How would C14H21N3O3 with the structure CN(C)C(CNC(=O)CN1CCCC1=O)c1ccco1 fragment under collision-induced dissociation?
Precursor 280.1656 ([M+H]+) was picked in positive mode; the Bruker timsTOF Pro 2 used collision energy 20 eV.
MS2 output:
mid-size peaks (5-30%): m/z 110.0609 [C6H8NO+], 280.1667 [C14H22N3O3+]
big peaks (>30%): m/z 98.0609 [C5H8NO+], 126.0558 [C6H8NO2+], 235.1087 [C12H15N2O3+]
